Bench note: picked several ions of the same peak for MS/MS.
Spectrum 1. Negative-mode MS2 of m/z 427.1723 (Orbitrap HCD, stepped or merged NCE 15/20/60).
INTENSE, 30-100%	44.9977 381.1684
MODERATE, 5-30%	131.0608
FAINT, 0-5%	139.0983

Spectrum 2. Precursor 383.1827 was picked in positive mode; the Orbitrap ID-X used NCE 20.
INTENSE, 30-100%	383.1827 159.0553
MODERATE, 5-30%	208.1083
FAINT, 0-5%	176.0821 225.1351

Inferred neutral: 382.1741 from 427.1723 as [M+HCOO]-; 382.1754 from 383.1827 as [M+H]+
{"formula": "C19H22N6O3", "fragments": "from the [M+H]+ precursor, 208.1083 C10H14N3O2+; 176.0821 C9H10N3O+; 159.0553 C9H7N2O+", "smiles": "Cn1c(N2CCC(NC(=O)Cc3cn4ccccc4n3)C2)cc(=O)n(C)c1=O"}
